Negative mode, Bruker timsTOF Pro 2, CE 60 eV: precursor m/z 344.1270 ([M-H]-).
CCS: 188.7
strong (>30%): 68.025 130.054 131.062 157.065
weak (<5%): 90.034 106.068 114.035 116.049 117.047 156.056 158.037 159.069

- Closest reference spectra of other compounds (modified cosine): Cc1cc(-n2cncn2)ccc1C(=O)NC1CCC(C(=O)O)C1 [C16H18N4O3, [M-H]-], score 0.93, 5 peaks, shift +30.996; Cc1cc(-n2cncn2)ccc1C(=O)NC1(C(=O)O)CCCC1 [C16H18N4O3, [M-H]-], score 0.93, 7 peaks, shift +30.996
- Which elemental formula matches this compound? C18H15N7O
- From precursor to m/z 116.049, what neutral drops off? C10H8N6O
- Number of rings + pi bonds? 15
- Which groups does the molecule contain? amide; benzene ring
- Enter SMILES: Cc1cc(-n2cncn2)ccc1C(=O)Nc1ccc(-n2nccn2)cc1
- So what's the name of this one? 2-methyl-4-(1H-1,2,4-triazol-1-yl)-N-[4-(2H-1,2,3-triazol-2-yl)phenyl]benzamide
